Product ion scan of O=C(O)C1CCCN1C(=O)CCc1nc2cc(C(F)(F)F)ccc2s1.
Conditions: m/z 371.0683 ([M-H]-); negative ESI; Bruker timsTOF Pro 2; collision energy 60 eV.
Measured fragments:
98.0033:36 114.0555:999[C5H8NO2-] 138.0160:58 141.9756:108 161.9816:276[C8HFNS-] 181.9882:491[C8H2F2NS-] 191.0020:128 192.0103:23 201.9941:526[C8H3F3NS-] 216.0096:32[C9H5F3NS-]
